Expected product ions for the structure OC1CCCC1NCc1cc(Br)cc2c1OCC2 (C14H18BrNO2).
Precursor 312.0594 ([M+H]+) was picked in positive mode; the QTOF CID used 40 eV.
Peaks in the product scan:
210.976 100, 132.057 31, 104.062 12, 131.050 8, 182.981 8
CCS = 165.5
